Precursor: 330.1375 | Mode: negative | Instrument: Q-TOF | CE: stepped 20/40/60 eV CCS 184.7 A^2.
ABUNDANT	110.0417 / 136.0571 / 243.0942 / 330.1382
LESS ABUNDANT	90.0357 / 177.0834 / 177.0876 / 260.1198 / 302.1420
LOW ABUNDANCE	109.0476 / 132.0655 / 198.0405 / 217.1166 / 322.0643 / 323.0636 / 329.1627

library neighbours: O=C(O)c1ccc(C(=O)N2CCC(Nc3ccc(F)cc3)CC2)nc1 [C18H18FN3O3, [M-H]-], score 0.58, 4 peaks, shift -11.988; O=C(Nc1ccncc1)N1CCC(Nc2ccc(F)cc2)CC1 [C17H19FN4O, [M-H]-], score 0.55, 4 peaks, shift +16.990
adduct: [M-H]-
formula: C16H18FN5O2
precursor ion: C16H17FN5O2-
neutral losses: CO (carbon monoxide) to 302.1420
smiles: CC(=O)NCc1cn(C2CCCN(c3cccc(F)c3)C2=O)nn1
